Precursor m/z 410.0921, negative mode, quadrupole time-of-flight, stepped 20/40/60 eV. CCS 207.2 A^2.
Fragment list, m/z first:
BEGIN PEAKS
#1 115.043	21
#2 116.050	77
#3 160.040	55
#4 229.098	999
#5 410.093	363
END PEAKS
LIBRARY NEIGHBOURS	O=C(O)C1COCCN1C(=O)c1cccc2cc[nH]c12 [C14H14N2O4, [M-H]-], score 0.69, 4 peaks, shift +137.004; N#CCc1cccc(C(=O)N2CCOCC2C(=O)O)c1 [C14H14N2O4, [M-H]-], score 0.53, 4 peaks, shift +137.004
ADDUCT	[M-H]-
FORMULA	C21H18ClN3O4
FRAGMENTS	160.040 C9H6NO2-; 116.050 C8H6N-
SMILES	O=C(Nc1cccc(C(=O)N2CCOCC2)c1)c1cc(-c2cccc(Cl)c2)no1
